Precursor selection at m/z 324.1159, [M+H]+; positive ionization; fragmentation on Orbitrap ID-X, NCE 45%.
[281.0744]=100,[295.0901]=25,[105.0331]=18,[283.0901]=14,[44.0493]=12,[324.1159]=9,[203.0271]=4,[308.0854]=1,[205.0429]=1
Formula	C18H17N3OS
Fragments	295.0901 C17H15N2OS+, 283.0901 C16H15N2OS+, 281.0744 C16H13N2OS+, 105.0331 C7H5O+, 44.0493 C2H6N+
Diagnostic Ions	105.0331 = benzoyl
Name	6-methyl-2-[(2-oxo-2-phenylethyl)sulfanyl]-5,6,7,8-tetrahydro[1,6]naphthyridine-3-carbonitrile
Smiles	CN1CCc2nc(SCC(=O)c3ccccc3)c(C#N)cc2C1
